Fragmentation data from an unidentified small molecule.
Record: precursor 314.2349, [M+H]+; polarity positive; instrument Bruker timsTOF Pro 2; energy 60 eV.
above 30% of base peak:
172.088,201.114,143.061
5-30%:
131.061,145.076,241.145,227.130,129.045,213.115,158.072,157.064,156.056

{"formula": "C18H27N5", "smiles": "CCN(C)CC1CCN(c2nc(N(C)C)c3ccccc3n2)C1"}
